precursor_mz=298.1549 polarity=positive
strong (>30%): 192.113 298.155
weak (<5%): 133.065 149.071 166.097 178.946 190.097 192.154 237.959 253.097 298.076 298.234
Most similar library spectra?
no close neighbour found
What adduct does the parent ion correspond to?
[M+H]+
Formula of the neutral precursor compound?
C17H19N3O2
Structure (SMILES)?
CN(C)C(=O)c1ccc(N2CCOc3ccccc3C2)nc1
Instrument:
Orbitrap ID-X
Energy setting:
20% (normalized)
